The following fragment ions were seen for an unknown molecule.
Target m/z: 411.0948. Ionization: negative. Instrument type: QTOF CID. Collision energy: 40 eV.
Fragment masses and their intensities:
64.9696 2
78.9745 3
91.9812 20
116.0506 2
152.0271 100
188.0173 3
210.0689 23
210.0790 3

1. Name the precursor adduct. [M-H]-
2. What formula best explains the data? C19H22ClFN2O3S
3. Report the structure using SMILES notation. O=S(=O)(Cc1ccc(F)cc1)NCC(c1ccccc1Cl)N1CCOCC1
